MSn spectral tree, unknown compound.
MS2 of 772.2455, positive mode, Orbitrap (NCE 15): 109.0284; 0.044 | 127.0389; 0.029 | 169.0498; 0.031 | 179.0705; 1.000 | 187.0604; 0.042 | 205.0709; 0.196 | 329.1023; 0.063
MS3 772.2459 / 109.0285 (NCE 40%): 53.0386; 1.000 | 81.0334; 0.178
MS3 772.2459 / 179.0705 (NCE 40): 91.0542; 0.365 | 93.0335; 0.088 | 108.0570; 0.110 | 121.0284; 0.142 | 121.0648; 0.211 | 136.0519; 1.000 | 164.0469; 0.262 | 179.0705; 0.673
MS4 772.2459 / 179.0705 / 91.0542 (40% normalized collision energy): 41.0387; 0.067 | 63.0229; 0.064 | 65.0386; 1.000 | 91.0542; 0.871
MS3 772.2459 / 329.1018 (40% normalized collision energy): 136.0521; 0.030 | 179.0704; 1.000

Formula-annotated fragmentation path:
C37H42NO17+, minus C31H37NO15 gives C6H5O2+
C37H42NO17+, minus C27H31NO14 gives C10H11O3+, minus C3H4O3 gives C7H7+
C37H42NO17+, minus C19H25NO11 gives C18H17O6+
- Note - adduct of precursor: [M+H]+
- Which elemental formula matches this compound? C37H41NO17
- Molecule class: Tannins / Hydrolyzable tannins
- What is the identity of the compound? Amidepsine H
- Compound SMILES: c1c(OC(=O)c2c(C)cc(OC(=O)c3c(C)cc(OC)cc3OC)cc2OC2OC(CO)C(O)C(O)C2OC(C)=O)cc(O)c(C(=O)NC(C)C(=O)O)c1C
